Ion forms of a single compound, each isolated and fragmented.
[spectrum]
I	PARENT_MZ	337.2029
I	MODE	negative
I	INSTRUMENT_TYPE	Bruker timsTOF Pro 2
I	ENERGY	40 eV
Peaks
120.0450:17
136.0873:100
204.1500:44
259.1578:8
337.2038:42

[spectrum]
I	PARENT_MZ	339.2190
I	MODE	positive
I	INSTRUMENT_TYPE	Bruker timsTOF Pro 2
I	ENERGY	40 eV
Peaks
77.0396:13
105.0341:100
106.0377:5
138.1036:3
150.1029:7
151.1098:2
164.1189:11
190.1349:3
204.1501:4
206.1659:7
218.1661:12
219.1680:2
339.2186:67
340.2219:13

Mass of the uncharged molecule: 338.2102 from 337.2029 as [M-H]-, 338.2117 from 339.2190 as [M+H]+.
FORMULA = C20H26N4O
FRAGMENTS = from the [M-H]- precursor, 259.1578 C14H19N4O-; 204.1500 C12H18N3-; 136.0873 C7H10N3-; 120.0450 C7H6NO-
SMILES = CC(C)c1nccc(N2CCCC(CNC(=O)c3ccccc3)C2)n1
NAME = N-({1-[2-(propan-2-yl)pyrimidin-4-yl]piperidin-3-yl}methyl)benzamide
